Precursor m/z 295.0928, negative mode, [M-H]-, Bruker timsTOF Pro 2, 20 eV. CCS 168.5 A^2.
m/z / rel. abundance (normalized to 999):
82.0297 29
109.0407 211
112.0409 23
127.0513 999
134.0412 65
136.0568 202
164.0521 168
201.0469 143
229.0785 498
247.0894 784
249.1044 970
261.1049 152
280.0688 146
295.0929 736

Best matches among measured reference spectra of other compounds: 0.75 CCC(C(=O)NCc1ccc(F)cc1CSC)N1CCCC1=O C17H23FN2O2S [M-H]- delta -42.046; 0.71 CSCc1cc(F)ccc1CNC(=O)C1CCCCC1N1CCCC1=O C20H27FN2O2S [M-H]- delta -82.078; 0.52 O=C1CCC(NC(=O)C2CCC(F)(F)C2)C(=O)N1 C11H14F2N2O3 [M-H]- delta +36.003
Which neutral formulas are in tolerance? C16H21ClOS (-0.3 ppm), C15H21O2PS (+0.3 ppm), C14H17FN2O2S (+2.0 ppm), C8H17ClF4N4O (-8.9 ppm); 39 CHNOPSFCl formulas within 10 ppm
Which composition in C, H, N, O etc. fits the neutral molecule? C14H17FN2O2S
Losses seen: CH4S (methanethiol) to 247.0894
Can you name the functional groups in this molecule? amide; lactam; thioether; benzene ring; aryl fluoride
SMILES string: CSCc1cc(F)ccc1CNC(=O)C1CCC(=O)N1
